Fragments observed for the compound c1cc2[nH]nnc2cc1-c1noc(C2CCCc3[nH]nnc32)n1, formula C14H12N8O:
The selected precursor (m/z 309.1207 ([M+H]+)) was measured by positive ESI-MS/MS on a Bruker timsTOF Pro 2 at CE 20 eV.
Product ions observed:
(67.054; 75) (94.065; 999) (122.060; 74) (122.072; 245) (150.067; 292) (160.062; 283) (309.121; 313)
